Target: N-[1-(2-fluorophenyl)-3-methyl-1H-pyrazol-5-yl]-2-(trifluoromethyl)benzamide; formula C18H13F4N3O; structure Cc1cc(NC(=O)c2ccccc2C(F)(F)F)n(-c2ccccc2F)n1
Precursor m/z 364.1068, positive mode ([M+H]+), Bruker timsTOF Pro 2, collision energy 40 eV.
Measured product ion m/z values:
134.0408 66
145.0267 195
146.0344 20
173.0217 999 C8H4F3O+
175.0675 51
193.0779 43
263.0625 55 C16H8FN2O+
277.0781 36 C17H10FN2O+
283.0696 22
289.0654 52
304.0893 77 C18H11FN3O+
344.1020 278 C18H13F3N3O+
364.1083 38 C18H14F4N3O+
CCS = 174.5
